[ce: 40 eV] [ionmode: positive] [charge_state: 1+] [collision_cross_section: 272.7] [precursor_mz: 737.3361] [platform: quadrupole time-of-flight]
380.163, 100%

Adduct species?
[2M+Na]+
What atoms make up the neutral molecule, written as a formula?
C21H24FNO3
Calculate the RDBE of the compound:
10
